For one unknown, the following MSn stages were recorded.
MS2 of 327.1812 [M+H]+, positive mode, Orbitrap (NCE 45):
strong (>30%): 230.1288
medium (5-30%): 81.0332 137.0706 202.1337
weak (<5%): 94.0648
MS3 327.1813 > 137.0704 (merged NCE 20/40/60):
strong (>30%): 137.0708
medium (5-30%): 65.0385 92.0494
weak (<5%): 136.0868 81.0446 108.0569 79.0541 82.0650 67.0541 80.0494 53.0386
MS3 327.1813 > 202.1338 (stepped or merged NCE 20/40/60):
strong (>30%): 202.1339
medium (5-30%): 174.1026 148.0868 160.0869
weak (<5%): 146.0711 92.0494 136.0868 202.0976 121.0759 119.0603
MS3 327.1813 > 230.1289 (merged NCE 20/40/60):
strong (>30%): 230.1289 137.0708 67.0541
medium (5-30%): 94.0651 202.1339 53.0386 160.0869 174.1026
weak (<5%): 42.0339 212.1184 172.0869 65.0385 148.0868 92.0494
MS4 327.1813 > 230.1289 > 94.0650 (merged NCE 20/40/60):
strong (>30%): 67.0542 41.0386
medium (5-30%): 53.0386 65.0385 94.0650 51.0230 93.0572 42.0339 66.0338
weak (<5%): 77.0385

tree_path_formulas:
C18H23N4O2+ -(C11H14N2O)-> C7H9N2O+
C18H23N4O2+ -(C6H7NO2)-> C12H16N3+
C18H23N4O2+ -(C5H7NO)-> C13H16N3O+ -(C7H8N2O)-> C6H8N+
Q: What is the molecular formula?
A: C18H22N4O2
Q: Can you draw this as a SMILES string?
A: O=C(NCc1ccco1)C1CCCN(c2cc3c(nn2)CCC3)C1
Q: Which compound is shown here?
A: 1-{5H,6H,7H-cyclopenta[c]pyridazin-3-yl}-N-[(furan-2-yl)methyl]piperidine-3-carboxamide
